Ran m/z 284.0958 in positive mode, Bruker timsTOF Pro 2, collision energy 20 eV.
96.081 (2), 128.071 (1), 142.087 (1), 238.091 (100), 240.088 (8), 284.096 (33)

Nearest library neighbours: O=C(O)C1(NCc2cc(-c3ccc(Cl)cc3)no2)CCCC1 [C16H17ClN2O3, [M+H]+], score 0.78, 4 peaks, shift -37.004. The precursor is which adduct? [M+H]+. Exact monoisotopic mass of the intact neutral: 283.0878. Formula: C13H17NO4S. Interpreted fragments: 238.091 C12H16NO2S+. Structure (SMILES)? O=C(O)C1CCCN1CCS(=O)(=O)c1ccccc1. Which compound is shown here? (2S)-1-[2-(benzenesulfonyl)ethyl]pyrrolidine-2-carboxylic acid.
